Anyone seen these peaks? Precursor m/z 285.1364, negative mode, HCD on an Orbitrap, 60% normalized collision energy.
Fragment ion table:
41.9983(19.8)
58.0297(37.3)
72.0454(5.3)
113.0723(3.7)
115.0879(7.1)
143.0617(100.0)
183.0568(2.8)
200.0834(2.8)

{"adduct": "[M-H]-", "precursor_ion": "C15H17N4O2-", "fragments": "143.0617 C9H7N2-; 58.0297 C2H4NO-; 41.9983 CNO-", "formula": "C15H18N4O2", "rdbe": "9", "smiles": "CC(=O)NCCN(C)C(=O)c1ccccc1-c1ncc[nH]1"}
